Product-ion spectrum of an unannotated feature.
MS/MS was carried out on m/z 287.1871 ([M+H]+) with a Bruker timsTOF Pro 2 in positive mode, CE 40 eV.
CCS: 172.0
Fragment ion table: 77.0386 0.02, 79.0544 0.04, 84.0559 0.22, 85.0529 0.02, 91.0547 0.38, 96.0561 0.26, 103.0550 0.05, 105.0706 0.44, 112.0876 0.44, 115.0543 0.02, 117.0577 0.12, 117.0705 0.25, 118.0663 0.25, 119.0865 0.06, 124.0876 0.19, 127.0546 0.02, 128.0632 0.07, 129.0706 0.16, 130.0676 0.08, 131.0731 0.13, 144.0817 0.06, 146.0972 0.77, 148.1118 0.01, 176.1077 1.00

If [M+H]+ is correct, the neutral compound is 287.1871 - 1.0073 = 286.1798 Da.
Of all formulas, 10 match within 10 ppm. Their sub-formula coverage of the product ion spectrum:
C16H22N4O +1.6 ppm, 98%
C13H23FN4O2 -2.4 ppm, 49%
C9H19FN10 +7.0 ppm, 98%
C9H19FN10 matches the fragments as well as C16H22N4O; still, the formula is C16H22N4O (+1.6 ppm, RDBE 8).
Interpreting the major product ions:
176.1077 C11H14NO+, loss of C5H9N3
146.0972 C10H12N+, loss of C6H11N3O
112.0876 C5H10N3+, loss of C11H13NO
105.0706 C8H9+, loss of C8H14N4O
91.0547 C7H7+, loss of C9H16N4O; benzyl/tropylium
Cleaved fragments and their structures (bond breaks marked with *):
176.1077 *CN1CCOC(c2ccccc2)C1
112.0876 *c1c(C)nnn1CC
105.0706 *CC(*)c1ccccc1
91.0547 *C(*)c1ccccc1
Hence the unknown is CCn1nnc(C)c1CN1CCOC(c2ccccc2)C1, corresponding to C16H22N4O.
